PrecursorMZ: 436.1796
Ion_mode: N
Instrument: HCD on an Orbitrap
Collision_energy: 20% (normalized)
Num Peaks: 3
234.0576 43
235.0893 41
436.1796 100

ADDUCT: [M-H]-
FORMULA: C23H27N5O2S
NAME: 1-ETHYL-N-{3-[2-(1-PROPYL-1H-1,3-BENZODIAZOL-2-YL)ETHYL]PHENYL}-1H-PYRAZOLE-4-SULFONAMIDE
SMILES: O=S(=O)(Nc1cccc(CCc2nc3ccccc3n2CCC)c1)c1cnn(CC)c1
